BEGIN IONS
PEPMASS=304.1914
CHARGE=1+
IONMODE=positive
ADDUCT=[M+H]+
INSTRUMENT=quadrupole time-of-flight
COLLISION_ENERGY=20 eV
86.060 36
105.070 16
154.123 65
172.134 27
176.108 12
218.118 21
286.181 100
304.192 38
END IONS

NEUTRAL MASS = 303.1834
FORMULA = C18H25NO3
FRAGMENTS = 286.181 C18H24NO2+; 218.118 C13H16NO2+; 176.108 C11H14NO+; 172.134 C9H18NO2+; 154.123 C9H16NO+; 105.070 C8H9+; 86.060 C4H8NO+
SMILES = Cc1ccccc1CC(=O)N1CCOCC1C1CCCC1O
NAME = 1-[3-(2-hydroxycyclopentyl)morpholin-4-yl]-2-(2-methylphenyl)ethan-1-one
